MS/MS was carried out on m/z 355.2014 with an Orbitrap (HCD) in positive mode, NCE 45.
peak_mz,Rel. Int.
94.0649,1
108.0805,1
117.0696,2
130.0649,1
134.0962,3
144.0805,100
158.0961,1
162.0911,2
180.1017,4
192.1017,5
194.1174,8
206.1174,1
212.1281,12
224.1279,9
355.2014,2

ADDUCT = [M+H]+
NEUTRAL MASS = 354.1943
FORMULA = C21H26N2O3
FRAGMENTS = 224.1279 C12H18NO3+; 212.1281 C11H18NO3+; 194.1174 C11H16NO2+; 192.1017 C11H14NO2+; 144.0805 C10H10N+
NP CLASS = Alkaloids; Tryptophan alkaloids; Yohimbine-like alkaloids
SMILES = COC(=O)C1C(O)CCC2CN3CCc4c([nH]c5ccccc45)C3CC21
MAIN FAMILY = Apocynaceae
